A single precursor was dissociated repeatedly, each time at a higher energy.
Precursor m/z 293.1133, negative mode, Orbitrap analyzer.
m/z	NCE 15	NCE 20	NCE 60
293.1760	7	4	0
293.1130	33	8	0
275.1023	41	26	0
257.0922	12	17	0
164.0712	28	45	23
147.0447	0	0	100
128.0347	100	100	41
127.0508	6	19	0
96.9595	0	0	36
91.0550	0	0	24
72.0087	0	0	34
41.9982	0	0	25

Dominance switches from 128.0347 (C5H6NO3-) to 147.0447 (C9H7O2-) across the collision energy range.
{"adduct": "[M-H]-", "formula": "C14H18N2O5", "class": "Organic acids and derivatives > Carboxylic acids and derivatives > Amino acids, peptides, and analogues", "smiles": "NC(CCC(=O)NC(Cc1ccccc1)C(=O)O)C(=O)O", "name": "H-gamma-glu-phe-oh", "main_genus": "Allium"}
